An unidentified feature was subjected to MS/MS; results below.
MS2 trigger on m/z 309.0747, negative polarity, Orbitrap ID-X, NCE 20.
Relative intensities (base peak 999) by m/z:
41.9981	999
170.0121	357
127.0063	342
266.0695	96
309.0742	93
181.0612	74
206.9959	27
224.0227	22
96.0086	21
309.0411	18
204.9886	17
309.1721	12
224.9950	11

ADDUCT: [M-H]-
NEUTRAL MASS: 310.0833
FORMULA: C13H15ClN4O3
RDBE: 8
GROUPS: imide, urea, pyridine, aryl chloride
SMILES: CC(C)N1C(=O)CC(NC(=O)Nc2cncc(Cl)c2)C1=O
